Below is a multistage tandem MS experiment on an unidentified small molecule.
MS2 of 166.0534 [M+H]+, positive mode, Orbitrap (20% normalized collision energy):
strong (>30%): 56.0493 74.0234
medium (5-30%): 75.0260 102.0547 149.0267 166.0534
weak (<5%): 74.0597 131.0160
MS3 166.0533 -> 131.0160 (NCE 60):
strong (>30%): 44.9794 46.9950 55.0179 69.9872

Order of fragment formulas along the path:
C5H12NO3S+ -(H5NO)-> C5H7O2S+
formula: C5H11NO3S
np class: Amino acids and Peptides > Small peptides > Aminoacids
smiles: C[S+]([O-])CCC(N)C(=O)O
main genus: Bombyx
